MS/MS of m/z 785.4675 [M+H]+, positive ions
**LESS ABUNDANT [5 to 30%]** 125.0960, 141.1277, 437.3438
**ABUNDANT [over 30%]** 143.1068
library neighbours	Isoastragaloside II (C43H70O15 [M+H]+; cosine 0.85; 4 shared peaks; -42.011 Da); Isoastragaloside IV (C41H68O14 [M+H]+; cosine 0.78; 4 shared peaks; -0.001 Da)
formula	C41H68O14
smiles	CC(C)(O)C1CCC(C)(C2C(O)CC3(C)C4CC(O)C5C(C)(C)C(OC6OCC(O)C(O)C6OC6OC(CO)C(O)C(O)C6O)CCC56CC46CCC23C)O1
name	Astragaloside III
instrument	Orbitrap ID-X
collision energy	NCE 15%
